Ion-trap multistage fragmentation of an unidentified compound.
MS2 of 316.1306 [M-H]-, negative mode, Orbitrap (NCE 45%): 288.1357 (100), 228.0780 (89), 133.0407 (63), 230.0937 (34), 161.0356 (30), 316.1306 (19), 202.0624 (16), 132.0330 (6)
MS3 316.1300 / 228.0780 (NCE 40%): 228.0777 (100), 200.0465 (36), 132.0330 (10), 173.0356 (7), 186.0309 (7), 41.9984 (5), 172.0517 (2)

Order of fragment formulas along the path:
C16H18N3O4-, minus C4H8O2 gives C12H10N3O2-
Question: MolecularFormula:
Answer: C16H19N3O4
Question: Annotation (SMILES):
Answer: CC(C)(O)C1CCCN1C(=O)c1ccc2[nH]c(=O)c(=O)[nH]c2c1
